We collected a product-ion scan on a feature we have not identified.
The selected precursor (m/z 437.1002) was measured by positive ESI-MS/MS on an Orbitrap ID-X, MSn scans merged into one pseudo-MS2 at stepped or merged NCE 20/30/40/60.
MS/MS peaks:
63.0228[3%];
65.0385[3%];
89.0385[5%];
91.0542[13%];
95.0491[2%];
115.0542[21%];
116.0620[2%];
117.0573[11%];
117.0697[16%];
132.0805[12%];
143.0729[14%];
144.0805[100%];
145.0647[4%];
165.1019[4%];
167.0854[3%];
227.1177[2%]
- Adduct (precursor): [M+H]+
- Which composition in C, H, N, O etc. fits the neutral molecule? C20H21FN2O4S2
- Annotated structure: O=S1(=O)CC(NCCc2c[nH]c3ccccc23)C(S(=O)(=O)c2ccc(F)cc2)C1
